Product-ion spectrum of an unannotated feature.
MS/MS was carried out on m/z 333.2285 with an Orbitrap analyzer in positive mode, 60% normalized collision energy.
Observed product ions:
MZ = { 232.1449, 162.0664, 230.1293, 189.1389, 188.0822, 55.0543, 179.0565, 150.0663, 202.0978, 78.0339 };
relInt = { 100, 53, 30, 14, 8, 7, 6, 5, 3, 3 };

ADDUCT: [M+H]+
NEUTRAL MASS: 332.2212
FORMULA: C18H28N4O2
RDBE: 7
SMILES: CC1CCN(c2ccc(CNC(=O)N3CCC(O)CC3)cn2)CC1
